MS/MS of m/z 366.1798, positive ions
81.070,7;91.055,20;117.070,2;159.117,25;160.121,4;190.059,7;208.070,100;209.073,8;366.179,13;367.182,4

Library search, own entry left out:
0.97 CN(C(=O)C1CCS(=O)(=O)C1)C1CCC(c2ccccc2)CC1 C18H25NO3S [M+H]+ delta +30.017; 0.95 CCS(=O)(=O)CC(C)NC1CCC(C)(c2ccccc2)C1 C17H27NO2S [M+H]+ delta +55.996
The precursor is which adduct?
[M+H]+
Which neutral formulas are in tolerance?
C16H23F4N3O2 (-0.3 ppm), C15H24N7O2P (-1.1 ppm), C19H22F3N3O (+2.8 ppm), C13H24F5N3O3 (-3.4 ppm), C20H28ClNO3 (-8.9 ppm); 54 CHNOPSFCl formulas within 10 ppm
Formula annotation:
C19H22F3N3O
Common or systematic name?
N-methyl-N-(4-phenylcyclohexyl)-2-[3-(trifluoromethyl)-1H-pyrazol-1-yl]acetamide
Proposed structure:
CN(C(=O)Cn1ccc(C(F)(F)F)n1)C1CCC(c2ccccc2)CC1
Which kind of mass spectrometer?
Bruker timsTOF Pro 2
Which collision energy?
20 eV
CCS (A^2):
193.3
